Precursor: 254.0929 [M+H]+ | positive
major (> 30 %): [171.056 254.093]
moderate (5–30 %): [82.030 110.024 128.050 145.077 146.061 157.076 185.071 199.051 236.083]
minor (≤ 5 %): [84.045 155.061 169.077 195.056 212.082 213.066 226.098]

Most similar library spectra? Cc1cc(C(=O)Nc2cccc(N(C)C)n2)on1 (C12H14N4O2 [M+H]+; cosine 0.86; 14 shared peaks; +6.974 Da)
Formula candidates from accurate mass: C6H13ClFN7O (+0.8 ppm), C14H11N3O2 (+2.0 ppm), C6H16ClN7S (-8.0 ppm), C7H16FN5S2 (+9.9 ppm); 17 CHNOPSFCl formulas within 10 ppm
Assigned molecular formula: C14H11N3O2
Calculated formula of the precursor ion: C14H12N3O2+
Report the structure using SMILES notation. Cc1cc(C(=O)Nc2ccc3ccccc3n2)on1
Structure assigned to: 3-methyl-N-(quinolin-2-yl)-1,2-oxazole-5-carboxamide
Which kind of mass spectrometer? Bruker timsTOF Pro 2
Collision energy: 20 eV
Collision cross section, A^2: 154.9
